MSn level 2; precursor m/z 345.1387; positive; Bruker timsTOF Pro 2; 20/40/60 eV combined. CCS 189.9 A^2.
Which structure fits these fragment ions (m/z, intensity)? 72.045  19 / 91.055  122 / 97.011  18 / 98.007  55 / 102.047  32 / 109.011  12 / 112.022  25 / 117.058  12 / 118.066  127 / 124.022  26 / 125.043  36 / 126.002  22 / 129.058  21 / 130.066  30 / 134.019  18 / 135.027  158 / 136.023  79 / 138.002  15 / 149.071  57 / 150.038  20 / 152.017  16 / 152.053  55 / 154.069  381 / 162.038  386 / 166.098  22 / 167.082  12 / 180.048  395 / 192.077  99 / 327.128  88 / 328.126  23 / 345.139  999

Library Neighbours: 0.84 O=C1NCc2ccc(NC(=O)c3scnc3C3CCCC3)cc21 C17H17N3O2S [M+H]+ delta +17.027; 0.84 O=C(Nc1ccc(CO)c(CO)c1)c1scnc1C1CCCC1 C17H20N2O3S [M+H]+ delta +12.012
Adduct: [M+H]+
Candidate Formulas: C17H20N4O2S (+2.1 ppm), C14H18F6N2O (-2.6 ppm), C13H26ClFN2O3S (-6.5 ppm), C15H30Cl2O2S (-8.5 ppm); 74 CHNOPSFCl formulas within 10 ppm
Formula: C17H20N4O2S
Fragments: 180.048 C9H10NOS+, 162.038 C9H8NS+, 154.069 C8H12NS+
Smiles: CN(C)C(=O)c1ccnc(NC(=O)c2scnc2C2CCCC2)c1
Name: 2-(4-cyclopentyl-1,3-thiazole-5-amido)-N,N-dimethylpyridine-4-carboxamide
